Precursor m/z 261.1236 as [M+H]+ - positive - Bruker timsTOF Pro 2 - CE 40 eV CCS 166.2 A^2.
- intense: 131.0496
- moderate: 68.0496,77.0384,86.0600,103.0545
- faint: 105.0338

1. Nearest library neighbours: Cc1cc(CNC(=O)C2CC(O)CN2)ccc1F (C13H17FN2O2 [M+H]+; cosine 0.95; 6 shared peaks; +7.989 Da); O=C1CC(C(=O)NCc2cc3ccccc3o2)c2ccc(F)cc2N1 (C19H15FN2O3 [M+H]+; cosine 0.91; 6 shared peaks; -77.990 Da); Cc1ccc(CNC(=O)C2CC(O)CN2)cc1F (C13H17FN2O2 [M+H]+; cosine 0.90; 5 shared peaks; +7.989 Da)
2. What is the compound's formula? C14H16N2O3
3. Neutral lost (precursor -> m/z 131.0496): C5H10N2O2
4. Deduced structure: O=C(NCc1cc2ccccc2o1)C1CC(O)CN1
